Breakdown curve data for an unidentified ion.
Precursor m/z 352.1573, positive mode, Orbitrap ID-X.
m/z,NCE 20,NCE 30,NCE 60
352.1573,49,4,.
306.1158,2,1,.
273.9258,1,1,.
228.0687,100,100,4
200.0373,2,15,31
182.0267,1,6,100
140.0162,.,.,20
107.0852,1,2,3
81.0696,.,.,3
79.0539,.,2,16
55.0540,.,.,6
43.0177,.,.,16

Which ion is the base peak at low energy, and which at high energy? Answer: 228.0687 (C10H14NO3S+) and 182.0267 (C8H8NO2S+), respectively.
Ionized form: [M+H]+
What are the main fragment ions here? 228.0687 C10H14NO3S+, 200.0373 C8H10NO3S+, 182.0267 C8H8NO2S+, 79.0539 C6H7+, 43.0177 C2H3O+
Predicted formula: C18H25NO4S
Report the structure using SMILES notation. CCOC(=O)c1c(NC(=O)CCC2CCCC2)sc(C(C)=O)c1C
